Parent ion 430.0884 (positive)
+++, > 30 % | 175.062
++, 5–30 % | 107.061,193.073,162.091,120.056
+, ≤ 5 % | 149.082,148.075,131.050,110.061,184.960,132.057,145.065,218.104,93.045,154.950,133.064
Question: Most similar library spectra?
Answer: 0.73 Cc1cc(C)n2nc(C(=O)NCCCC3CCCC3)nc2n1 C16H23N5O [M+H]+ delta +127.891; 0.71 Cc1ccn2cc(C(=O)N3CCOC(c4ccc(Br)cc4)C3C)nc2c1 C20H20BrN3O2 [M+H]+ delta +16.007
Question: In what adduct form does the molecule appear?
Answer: [M+H]+
Question: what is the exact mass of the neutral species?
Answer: 429.0800
Question: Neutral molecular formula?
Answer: C19H20BrN5O2
Question: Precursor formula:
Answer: C19H21BrN5O2+
Question: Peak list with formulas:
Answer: 184.960 C7H6BrO+; 175.062 C8H7N4O+; 149.082 C7H9N4+; 132.057 C7H6N3+; 131.050 C9H7O+; 110.061 C6H8NO+
Question: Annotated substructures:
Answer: amide, benzene ring, piperidine, pyrimidine, aryl bromide
Question: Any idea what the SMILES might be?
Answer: C(=O)(c1nc2nc(C)cc(C)n2n1)N1CCC(Oc2cccc(Br)c2)CC1
Question: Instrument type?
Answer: Bruker timsTOF Pro 2
Question: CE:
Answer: 60 eV
Question: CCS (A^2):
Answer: 197.1
